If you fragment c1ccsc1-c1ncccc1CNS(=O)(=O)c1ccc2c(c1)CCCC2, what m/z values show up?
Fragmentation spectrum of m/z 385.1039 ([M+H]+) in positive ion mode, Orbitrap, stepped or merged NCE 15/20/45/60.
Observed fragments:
small (≤ 5 %): 141.0569	156.0678	172.0215 [C10H6NS+]	189.0479 [C10H9N2S+]
medium (5–30 %): 130.0648	147.0260 [C9H7S+]	157.0757	173.0293 [C10H7NS+]
large (> 30 %): 174.0371 [C10H8NS+]	385.1033 [C20H21N2O2S2+]
